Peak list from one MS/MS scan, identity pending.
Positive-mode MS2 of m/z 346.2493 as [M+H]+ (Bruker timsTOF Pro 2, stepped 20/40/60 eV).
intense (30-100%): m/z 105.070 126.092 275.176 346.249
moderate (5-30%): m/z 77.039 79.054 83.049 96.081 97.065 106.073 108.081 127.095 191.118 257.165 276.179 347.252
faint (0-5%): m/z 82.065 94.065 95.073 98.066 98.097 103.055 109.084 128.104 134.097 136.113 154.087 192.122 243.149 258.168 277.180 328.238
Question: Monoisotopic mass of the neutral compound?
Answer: 345.2416
Question: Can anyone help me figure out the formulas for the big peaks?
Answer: 275.176 C16H23N2O2+, 126.092 C7H12NO+, 108.081 C7H10N+, 105.070 C8H9+, 97.065 C6H9O+
Question: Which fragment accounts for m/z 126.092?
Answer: C7H12NO+
Question: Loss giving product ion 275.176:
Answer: C4H9N
Question: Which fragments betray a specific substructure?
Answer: 77.039 = phenyl
Question: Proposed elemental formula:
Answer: C20H31N3O2
Question: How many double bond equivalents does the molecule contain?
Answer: 7
Question: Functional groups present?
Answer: amide, alcohol, secondary amine, tertiary amine, benzene ring, piperidine
Question: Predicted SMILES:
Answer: Cc1cccc(CNC(=O)CN2CCC(CO)(NCC3CC3)CC2)c1
